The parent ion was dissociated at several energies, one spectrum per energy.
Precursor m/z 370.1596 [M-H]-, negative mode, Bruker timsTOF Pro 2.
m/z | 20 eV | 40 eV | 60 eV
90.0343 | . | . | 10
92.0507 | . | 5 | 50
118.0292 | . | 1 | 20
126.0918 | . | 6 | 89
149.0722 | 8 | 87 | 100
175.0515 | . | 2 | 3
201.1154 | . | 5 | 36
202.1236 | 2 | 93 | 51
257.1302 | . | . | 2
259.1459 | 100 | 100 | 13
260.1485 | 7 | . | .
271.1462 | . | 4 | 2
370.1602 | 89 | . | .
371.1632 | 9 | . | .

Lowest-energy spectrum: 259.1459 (C15H19N2O2-) on top. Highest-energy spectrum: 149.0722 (C8H9N2O-) on top.
- Annotate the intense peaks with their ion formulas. 259.1459 C15H19N2O2-; 202.1236 C13H16NO-; 201.1154 C13H15NO-; 149.0722 C8H9N2O-; 126.0918 C7H12NO-; 118.0292 C7H4NO-; 92.0507 C6H6N-
- Elemental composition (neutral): C20H25N3O2S
- What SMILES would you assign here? Cc1ncc(CN(C)C(=O)c2cccc(NC(=O)C3CCCCC3)c2)s1
- Name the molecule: 3-cyclohexaneamido-N-methyl-N-[(2-methyl-1,3-thiazol-5-yl)methyl]benzamide
